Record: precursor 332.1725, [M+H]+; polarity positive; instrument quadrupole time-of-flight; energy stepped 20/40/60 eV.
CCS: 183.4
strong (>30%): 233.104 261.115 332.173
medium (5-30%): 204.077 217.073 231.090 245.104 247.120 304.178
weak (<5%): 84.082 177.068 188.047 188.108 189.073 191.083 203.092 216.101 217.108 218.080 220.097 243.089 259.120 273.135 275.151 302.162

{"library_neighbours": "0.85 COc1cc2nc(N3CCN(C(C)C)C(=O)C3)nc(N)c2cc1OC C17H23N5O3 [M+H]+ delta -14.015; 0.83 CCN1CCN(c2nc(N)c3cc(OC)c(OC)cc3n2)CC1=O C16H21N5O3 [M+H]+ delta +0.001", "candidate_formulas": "C10H27Cl2N7O (-0.6 ppm), C16H21N5O3 (+2.4 ppm), C11H22ClN9O (+5.0 ppm), C14H18FN9 (-5.1 ppm), C16H21F4N3 (-5.8 ppm); 36 CHNOPSFCl formulas within 10 ppm", "formula": "C16H21N5O3", "fragments": "247.120 C12H15N4O2+, 245.104 C12H13N4O2+, 233.104 C11H13N4O2+, 231.090 C11H11N4O2+, 217.073 C10H9N4O2+", "groups": "lactam, methoxy, benzene ring, piperazine, pyrimidine", "smiles": "COc1cc2nc(N3CC(=O)N(C)CC3C)nc(N)c2cc1OC"}
